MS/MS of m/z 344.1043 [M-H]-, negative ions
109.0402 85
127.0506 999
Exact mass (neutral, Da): 345.1125. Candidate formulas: C17H16FN3O4 (-2.6 ppm), C11H24ClN3O5S (-2.7 ppm), C16H19F3NO2P (+3.0 ppm), C9H18ClF2N7O3 (-3.5 ppm); 39 CHNOPSFCl formulas within 5 ppm. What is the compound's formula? C17H16FN3O4. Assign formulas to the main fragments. 127.0506 C5H7N2O2-; 109.0402 C5H5N2O-. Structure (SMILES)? C(=O)(CCc1ncc(-c2ccc(F)cc2)o1)NC1CCC(=O)NC1=O. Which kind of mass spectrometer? Orbitrap ID-X. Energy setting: NCE 30%.
